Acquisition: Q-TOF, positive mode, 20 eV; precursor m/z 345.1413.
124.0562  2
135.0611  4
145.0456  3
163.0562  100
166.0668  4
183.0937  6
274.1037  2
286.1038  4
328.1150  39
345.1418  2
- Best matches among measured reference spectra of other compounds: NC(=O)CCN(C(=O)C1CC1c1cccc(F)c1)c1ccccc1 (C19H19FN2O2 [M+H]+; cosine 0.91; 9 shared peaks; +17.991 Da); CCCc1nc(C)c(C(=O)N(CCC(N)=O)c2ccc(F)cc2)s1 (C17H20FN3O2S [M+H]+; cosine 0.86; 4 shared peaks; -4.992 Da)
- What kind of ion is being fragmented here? [M+H]+
- Monoisotopic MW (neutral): 344.1336
- Formulas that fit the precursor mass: C14H30ClO3PS (-0.5 ppm), C19H18F2N2O2 (+1.1 ppm), C14H19ClF2N6 (+3.6 ppm), C15H25N2O3PS (+4.9 ppm), C21H25ClS (-7.3 ppm); 70 CHNOPSFCl formulas within 10 ppm
- Chemical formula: C19H18F2N2O2
- Neutral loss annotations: H3N (ammonia) to 328.1150
- Resolved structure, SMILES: NC(=O)CCN(C(=O)C1CC1c1ccc(F)cc1)c1ccc(F)cc1
- What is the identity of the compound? 3-[N-(4-fluorophenyl)-1-[2-(4-fluorophenyl)cyclopropyl]formamido]propanamide
